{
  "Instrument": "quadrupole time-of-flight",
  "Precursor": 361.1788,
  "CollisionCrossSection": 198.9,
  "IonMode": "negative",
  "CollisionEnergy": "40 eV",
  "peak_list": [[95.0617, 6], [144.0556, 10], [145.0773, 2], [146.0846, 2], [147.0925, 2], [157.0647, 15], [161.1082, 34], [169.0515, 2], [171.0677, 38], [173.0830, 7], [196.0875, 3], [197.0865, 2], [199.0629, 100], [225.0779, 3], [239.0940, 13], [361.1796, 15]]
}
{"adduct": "[M-H]-", "formula": "C20H22N6O", "smiles": "Cn1nccc1C12CCC(C1)C2C(=O)NCc1cccc(-c2nnc[nH]2)c1"}
